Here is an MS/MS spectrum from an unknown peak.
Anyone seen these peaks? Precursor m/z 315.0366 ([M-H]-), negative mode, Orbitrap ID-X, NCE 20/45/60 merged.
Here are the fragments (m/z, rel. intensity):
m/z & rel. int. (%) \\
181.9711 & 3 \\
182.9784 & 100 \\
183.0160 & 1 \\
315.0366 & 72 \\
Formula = C16H13ClN2OS
Groups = amide, benzene ring, thiazole, aryl chloride
Smiles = N(C(=O)CCc1ccccc1)c1nc2ccc(Cl)cc2s1
